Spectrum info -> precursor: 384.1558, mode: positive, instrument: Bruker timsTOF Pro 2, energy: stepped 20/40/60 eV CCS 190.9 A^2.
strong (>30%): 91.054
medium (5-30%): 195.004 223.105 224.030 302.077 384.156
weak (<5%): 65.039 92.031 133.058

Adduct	[M+H]+
Neutral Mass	383.1479
Formula	C18H23F2N3O2S
Fragments	302.077 C12H14F2N3O2S+; 195.004 C5H5F2N2O2S+; 91.054 C7H7+
Smiles	O=S(=O)(c1cnn(CC(F)F)c1)N(Cc1ccccc1)C1CCCCC1
